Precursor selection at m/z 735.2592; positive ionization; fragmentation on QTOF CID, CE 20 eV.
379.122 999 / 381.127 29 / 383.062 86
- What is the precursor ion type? [2M+Na]+
- What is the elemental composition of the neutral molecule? C20H18F2N2O2
- Formula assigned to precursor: C40H36F4N4NaO4+
